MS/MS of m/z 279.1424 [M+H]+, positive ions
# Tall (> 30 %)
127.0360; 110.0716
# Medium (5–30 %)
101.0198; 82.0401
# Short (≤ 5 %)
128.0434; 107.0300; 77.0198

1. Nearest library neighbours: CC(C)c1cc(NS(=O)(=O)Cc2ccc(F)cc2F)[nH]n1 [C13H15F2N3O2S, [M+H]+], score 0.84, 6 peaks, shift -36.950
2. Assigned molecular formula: C14H16F2N4
3. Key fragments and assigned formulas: 127.0360 C7H5F2+; 110.0716 C5H8N3+; 107.0300 C7H4F+; 82.0401 C3H4N3+
4. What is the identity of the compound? [(2,6-difluorophenyl)methyl](1-{5H,6H,7H-pyrrolo[2,1-c][1,2,4]triazol-3-yl}ethyl)amine
5. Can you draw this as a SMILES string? n1nc(C(C)NCc2c(F)cccc2F)n2c1CCC2
6. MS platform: Bruker timsTOF Pro 2
7. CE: 60 eV
8. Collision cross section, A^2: 157.7
